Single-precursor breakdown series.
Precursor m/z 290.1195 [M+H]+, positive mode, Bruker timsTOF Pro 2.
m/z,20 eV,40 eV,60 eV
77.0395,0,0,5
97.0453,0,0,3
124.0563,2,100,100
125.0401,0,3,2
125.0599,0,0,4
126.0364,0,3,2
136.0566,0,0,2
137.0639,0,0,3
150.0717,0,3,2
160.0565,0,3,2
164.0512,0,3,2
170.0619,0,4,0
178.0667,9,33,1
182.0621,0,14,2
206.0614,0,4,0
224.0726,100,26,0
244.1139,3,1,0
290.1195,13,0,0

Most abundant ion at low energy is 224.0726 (C11H11FNO3+); at high energy it is 124.0563 (C7H7FN+).
{"fragments": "224.0726 C11H11FNO3+; 182.0621 C9H9FNO2+; 178.0667 C10H9FNO+; 124.0563 C7H7FN+", "formula": "C16H16FNO3", "smiles": "O=C(O)Cc1ccc(NC(=O)C2CC3C=CC2C3)cc1F"}
